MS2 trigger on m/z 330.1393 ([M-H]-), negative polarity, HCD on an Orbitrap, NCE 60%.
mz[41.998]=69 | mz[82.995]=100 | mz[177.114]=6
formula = C16H21N5OS
fragments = 177.114 C9H13N4-; 82.995 C4H3S-; 41.998 CNO-
groups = amide, pyrrolidine, thiophene, pyrimidine
smiles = c1(N2CCCC2)cc(NCCNC(=O)c2cccs2)nc(C)n1
